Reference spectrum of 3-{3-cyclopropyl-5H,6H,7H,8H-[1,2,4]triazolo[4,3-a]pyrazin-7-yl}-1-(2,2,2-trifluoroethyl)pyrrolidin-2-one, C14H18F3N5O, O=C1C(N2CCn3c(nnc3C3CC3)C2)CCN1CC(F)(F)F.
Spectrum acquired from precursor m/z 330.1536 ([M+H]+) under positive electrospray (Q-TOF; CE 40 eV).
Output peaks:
m/z 68.050;11(C4H6N+) 70.066;8(C4H8N+) 112.037;7(C3H5F3N+) 122.072;60(C6H8N3+) 136.088;8 149.083;26(C7H9N4+) 163.098;24 164.032;8(C6H5F3NO+) 164.106;100 191.130;7(C10H15N4+) 209.090;74(C8H12F3N2O+) 221.090;9(C9H12F3N2O+) 330.154;52(C14H19F3N5O+)
